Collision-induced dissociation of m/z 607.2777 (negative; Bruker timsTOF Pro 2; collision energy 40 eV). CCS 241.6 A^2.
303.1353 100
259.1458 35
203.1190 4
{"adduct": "[2M-H]-", "formula": "C16H20N2O4", "groups": "carboxylic acid; amide; benzene ring; pyrrolidine", "smiles": "CCC(=O)Nc1cccc(C(=O)N2CC(C)C(C(=O)O)C2)c1"}
